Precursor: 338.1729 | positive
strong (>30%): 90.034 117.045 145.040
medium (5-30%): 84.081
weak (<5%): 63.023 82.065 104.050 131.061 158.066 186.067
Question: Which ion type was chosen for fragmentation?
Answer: [M+H]+
Question: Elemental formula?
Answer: C17H19N7O
Question: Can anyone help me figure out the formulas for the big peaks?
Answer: 145.040 C8H5N2O+, 131.061 C8H7N2+, 117.045 C7H5N2+, 90.034 C6H4N+, 84.081 C5H10N+
Question: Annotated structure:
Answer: C(C1CCCN1C(=O)c1ccccc1-n1cnnn1)n1cc(C)cn1
Question: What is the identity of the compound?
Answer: 1-(2-{2-[(4-methyl-1H-pyrazol-1-yl)methyl]pyrrolidine-1-carbonyl}phenyl)-1H-1,2,3,4-tetrazole
Question: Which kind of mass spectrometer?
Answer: Bruker timsTOF Pro 2
Question: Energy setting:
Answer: 60 eV
Question: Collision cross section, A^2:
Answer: 173.3
